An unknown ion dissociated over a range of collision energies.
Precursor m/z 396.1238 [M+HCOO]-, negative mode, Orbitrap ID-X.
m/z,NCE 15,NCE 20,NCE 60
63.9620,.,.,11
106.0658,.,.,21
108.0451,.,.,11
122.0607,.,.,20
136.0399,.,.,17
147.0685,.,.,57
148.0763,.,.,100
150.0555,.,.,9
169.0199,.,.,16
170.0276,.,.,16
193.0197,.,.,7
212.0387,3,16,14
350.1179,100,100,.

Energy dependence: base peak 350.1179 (C16H20N3O4S-) at low CE -> 148.0763 (C9H10NO-) at high CE.
{"fragments": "350.1179 C16H20N3O4S-; 212.0387 C9H10NO3S-; 170.0276 C7H8NO2S-; 169.0199 C7H7NO2S-; 148.0763 C9H10NO-; 147.0685 C9H9NO-; 122.0607 C7H8NO-; 108.0451 C6H6NO-", "formula": "C16H21N3O4S", "smiles": "CC(=O)Nc1cc(S(=O)(=O)N2CCN(C3CC3)C(=O)C2)ccc1C"}
